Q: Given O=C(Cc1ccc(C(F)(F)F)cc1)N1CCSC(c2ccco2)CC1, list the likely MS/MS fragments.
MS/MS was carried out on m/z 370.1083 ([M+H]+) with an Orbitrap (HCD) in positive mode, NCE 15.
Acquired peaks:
79.0540 <2>(C6H7+) 90.0370 <13>(C3H8NS+) 95.0489 <10>(C6H7O+) 107.0489 <100>(C7H7O+) 276.0663 <77>(C12H13F3NOS+) 370.1074 <32>(C18H19F3NO2S+)
